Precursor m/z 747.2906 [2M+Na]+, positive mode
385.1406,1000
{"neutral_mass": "362.1510", "formula": "C18H23ClN4O2", "instrument": "Bruker timsTOF Pro 2", "collision_energy": "stepped 20/40/60 eV", "ccs": "268.8"}
